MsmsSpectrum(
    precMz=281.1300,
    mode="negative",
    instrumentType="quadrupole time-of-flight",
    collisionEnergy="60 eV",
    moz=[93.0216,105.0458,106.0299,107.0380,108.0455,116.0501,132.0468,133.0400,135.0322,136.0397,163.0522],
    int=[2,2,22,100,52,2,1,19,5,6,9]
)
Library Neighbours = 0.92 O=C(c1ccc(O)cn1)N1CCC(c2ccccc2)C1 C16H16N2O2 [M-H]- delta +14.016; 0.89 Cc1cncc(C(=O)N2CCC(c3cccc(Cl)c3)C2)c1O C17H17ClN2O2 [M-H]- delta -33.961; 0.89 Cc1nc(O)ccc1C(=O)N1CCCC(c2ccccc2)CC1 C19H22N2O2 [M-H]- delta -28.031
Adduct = [M-H]-
Neutral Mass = 282.1368
Candidate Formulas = C17H18N2O2 (+1.6 ppm), C12H21F3N2S (-1.7 ppm), C9H23ClN6S (-7.3 ppm), C12H24FO4P (-8.3 ppm), C13H24ClFO3 (-8.9 ppm); 23 CHNOPSFCl formulas within 10 ppm
Formula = C17H18N2O2
Precursor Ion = C17H17N2O2-
Fragments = 163.0522 C8H7N2O2-, 133.0400 C7H5N2O-, 108.0455 C6H6NO-, 107.0380 C6H5NO-, 106.0299 C6H4NO-
Smiles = Cc1cc(=O)[nH]cc1C(=O)N1CCCC1c1ccccc1
